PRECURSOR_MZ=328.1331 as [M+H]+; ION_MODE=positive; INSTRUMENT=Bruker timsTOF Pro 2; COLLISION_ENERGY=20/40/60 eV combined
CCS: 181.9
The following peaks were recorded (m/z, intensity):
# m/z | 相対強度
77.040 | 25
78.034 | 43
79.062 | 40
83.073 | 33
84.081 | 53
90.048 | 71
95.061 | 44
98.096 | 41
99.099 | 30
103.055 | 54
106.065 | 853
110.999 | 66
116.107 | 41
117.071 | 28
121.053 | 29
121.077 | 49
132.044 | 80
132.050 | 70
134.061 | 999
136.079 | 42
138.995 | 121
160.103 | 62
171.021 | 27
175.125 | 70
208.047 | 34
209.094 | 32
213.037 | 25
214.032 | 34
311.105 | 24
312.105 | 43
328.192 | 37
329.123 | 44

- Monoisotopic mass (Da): 327.1253
- The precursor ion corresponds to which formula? C14H22N3O4S+
- Major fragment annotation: 138.995 C5H3N2OS+, 134.061 C8H8NO+, 132.044 C8H6NO+, 106.065 C7H8N+, 103.055 C8H7+
- Deduce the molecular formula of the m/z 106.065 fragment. C7H8N+
- Identify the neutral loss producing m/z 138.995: C9H19NO3
- Top-ranked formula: C14H21N3O4S
- Index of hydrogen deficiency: 6
- Substructures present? amide, sulfonamide, benzene ring, morpholine
- Annotation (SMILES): CC1CN(S(=O)(=O)NCc2ccc(C(N)=O)cc2)CC(C)O1
